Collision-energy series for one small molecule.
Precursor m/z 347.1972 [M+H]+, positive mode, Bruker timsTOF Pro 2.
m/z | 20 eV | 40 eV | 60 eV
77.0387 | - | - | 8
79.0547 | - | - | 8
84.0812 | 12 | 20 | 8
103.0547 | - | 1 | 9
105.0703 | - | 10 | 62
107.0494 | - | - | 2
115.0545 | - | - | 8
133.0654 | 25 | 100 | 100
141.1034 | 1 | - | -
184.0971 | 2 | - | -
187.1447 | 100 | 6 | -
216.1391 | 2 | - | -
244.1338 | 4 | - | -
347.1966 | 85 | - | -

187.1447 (C9H19N2O2+) is most intense at low collision energy but is overtaken by 133.0654 (C9H9O+) at high collision energy.
Fragments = 187.1447 C9H19N2O2+; 133.0654 C9H9O+; 105.0703 C8H9+; 84.0812 C5H10N+
Formula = C19H26N2O4
Smiles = CCOC(=O)N(C)C1CCN(C(=O)C2CCc3cccc(O)c32)CC1
